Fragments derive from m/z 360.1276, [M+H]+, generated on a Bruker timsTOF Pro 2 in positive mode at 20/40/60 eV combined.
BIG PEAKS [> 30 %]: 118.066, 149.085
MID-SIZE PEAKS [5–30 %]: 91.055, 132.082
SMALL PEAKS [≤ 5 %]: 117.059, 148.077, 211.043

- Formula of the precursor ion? C19H22NO4S+
- Peak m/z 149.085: C9H11NO+
- Name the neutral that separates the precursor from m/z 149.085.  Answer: C10H11O3S
- Formula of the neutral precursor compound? C19H21NO4S
- Degrees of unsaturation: 10
- Groups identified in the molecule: alcohol, aniline nitrogen, sulfonamide, benzene ring
- What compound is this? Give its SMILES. c12ccccc1N(S(=O)(=O)c1ccc3c(c1)CC(C)(C)O3)CC2CO
